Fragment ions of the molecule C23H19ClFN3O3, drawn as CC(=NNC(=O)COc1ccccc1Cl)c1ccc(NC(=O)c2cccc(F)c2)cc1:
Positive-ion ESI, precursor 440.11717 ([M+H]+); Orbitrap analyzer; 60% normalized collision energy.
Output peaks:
mz = [65.03822,93.03303,123.02361,134.05963,214.06625,251.10429,255.09258,270.10428]
intensity = [78,35,100,33,41,14,33,10]
annotation = ["C5H5+","C6H5O+","C7H4FO+","C8H8NO+","C13H9FNO+","","C15H12FN2O+",""]
